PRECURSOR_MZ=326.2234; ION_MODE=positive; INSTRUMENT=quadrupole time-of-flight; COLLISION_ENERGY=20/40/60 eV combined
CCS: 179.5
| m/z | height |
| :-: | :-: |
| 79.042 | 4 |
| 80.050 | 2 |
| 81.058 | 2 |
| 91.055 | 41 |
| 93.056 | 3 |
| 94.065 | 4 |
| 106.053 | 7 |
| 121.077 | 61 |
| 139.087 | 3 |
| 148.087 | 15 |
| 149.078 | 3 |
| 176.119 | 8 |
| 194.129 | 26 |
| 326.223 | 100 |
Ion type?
[M+H]+
Write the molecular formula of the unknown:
C20H27N3O
What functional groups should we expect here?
amide; benzene ring; pyridine
Canonical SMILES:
CCC(CN(CC)C(=O)c1cc(N(C)C)ccn1)c1ccccc1
